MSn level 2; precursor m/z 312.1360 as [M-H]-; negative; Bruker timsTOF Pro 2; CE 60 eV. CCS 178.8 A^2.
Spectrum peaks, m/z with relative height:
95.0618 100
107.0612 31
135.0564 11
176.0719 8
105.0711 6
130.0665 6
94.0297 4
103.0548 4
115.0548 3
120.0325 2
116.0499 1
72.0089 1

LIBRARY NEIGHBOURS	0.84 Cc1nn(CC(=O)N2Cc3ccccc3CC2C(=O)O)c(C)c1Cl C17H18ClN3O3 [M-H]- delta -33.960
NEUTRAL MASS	313.1426
FORMULA	C17H19N3O3
PRECURSOR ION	C17H18N3O3-
FRAGMENTS	135.0564 C7H7N2O-; 107.0612 C6H7N2-; 95.0618 C5H7N2-
SMILES	Cc1cc(C)n(CC(=O)N2Cc3ccccc3CC2C(=O)O)n1
